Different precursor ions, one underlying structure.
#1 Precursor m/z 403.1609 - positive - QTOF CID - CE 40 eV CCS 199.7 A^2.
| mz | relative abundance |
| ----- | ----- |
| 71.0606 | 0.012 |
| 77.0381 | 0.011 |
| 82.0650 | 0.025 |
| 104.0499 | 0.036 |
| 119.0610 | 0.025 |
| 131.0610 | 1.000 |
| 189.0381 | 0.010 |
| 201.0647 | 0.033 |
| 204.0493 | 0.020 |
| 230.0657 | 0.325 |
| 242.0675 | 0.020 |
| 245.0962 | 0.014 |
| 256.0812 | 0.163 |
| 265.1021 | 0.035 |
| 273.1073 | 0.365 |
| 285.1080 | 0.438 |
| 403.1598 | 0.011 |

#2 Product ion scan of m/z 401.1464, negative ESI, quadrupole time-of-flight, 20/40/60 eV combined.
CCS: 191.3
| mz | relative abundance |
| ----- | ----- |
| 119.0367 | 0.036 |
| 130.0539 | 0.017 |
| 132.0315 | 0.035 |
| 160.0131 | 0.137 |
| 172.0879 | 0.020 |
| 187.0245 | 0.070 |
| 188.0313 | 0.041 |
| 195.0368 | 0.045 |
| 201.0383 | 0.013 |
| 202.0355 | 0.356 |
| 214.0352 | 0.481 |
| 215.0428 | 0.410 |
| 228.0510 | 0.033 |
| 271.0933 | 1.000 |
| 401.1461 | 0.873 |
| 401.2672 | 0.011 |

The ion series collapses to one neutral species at 402.1536 from 403.1609 as [M+H]+, 402.1537 from 401.1464 as [M-H]-.
Q: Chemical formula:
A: C18H17F3N8
Q: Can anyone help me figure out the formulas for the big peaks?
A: from the [M-H]- precursor, 271.0933 C10H10F3N6-; 214.0352 C7H3F3N5-; 202.0355 C6H3F3N5-; 187.0245 C6H2F3N4-; 119.0367 C5H3N4-
Q: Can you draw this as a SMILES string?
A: FC(F)(F)c1cc(N2CCN(Cc3nc4ccccc4[nH]3)CC2)n2ncnc2n1
Q: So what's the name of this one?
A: 2-({4-[5-(trifluoromethyl)-[1,2,4]triazolo[1,5-a]pyrimidin-7-yl]piperazin-1-yl}methyl)-1H-1,3-benzodiazole
